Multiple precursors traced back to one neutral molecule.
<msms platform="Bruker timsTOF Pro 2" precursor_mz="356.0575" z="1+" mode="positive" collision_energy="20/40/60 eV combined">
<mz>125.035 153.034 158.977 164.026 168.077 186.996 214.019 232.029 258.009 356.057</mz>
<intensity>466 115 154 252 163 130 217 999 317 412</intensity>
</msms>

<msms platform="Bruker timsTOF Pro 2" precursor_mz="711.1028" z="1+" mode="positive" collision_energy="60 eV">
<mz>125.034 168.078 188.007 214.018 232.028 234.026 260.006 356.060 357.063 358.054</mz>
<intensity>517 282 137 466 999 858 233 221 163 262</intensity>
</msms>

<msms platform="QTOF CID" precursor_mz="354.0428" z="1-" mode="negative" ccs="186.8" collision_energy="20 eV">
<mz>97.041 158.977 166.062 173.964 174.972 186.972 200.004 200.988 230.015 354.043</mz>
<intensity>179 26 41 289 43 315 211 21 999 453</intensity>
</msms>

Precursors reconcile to 355.0502 from 356.0575 as [M+H]+; 355.0478 from 711.1028 as [2M+H]+; 355.0501 from 354.0428 as [M-H]-.
Formula: C15H15Cl2N3O3
Fragments: from the [M+H]+ precursor, 258.009 C11H10Cl2NO2+, 232.029 C10H12Cl2NO+, 214.019 C10H10Cl2N+, 164.026 C9H7ClN+, 125.035 C5H5N2O2+
Smiles: Cc1cc(NC(=O)N2CCOC(c3ccc(Cl)c(Cl)c3)C2)no1
